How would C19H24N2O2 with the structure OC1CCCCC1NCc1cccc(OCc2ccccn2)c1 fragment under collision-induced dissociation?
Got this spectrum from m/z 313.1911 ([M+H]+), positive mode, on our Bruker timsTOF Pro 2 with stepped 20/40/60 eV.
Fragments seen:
x 91.055, ab 4, annotation C7H7+
x 92.050, ab 20, annotation C6H6N+
x 154.066, ab 11, annotation C11H8N+
x 155.073, ab 6, annotation C11H9N+
x 168.081, ab 8, annotation C12H10N+
x 170.097, ab 24, annotation C12H12N+
x 180.082, ab 8, annotation C13H10N+
x 183.069, ab 9, annotation C12H9NO+
x 196.077, ab 12, annotation C13H10NO+
x 198.092, ab 100, annotation C13H12NO+
x 295.181, ab 6, annotation C19H23N2O+
x 313.192, ab 38, annotation C19H25N2O2+
Collision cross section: 173.9
